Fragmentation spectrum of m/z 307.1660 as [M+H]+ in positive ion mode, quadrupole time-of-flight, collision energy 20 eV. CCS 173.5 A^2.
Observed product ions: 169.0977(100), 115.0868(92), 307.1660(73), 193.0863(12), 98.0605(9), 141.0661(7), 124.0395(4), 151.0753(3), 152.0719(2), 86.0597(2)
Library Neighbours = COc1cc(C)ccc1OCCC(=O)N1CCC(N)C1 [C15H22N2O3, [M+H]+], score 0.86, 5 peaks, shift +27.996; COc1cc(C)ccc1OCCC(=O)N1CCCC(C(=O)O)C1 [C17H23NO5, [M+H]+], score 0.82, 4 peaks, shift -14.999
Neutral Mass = 306.1580
Formula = C16H22N2O4
Fragments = 193.0863 C11H13O3+, 169.0977 C8H13N2O2+, 141.0661 C6H9N2O2+, 115.0868 C5H11N2O+, 98.0605 C5H8NO+
Smiles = Cc1ccc(OCCC(=O)N2CCC(C(N)=O)C2)c(OC)c1
